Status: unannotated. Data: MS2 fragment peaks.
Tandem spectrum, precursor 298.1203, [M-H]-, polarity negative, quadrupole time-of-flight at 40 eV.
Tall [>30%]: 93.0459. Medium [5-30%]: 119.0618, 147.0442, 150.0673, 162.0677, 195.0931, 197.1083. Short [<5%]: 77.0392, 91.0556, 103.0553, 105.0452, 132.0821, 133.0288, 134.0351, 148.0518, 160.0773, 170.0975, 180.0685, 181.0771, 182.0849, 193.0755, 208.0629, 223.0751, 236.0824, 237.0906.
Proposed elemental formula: C16H17N3O3
Connectivity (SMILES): Cc1ncncc1C(=O)N(C)C(Cc1ccccc1)C(=O)O
